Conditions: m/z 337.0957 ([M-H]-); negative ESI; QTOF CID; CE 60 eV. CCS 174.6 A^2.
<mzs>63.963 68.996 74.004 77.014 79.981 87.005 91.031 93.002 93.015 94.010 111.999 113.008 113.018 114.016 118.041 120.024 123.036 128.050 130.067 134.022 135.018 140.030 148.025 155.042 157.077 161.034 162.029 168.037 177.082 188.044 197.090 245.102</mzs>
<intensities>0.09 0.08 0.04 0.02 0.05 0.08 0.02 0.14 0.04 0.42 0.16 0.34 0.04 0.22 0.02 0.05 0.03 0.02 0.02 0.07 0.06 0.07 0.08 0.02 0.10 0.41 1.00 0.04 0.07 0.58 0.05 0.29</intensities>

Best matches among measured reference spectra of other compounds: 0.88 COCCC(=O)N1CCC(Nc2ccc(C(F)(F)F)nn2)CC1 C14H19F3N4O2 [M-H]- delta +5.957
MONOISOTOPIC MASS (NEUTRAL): 338.1024
Anyone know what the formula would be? C12H17F3N4O2S
Major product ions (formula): 188.044 C7H5F3N3-; 162.029 C5H3F3N3-; 161.034 C6H4F3N2-
2D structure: CCS(=O)(=O)N1CCC(Nc2ccc(C(F)(F)F)nn2)CC1
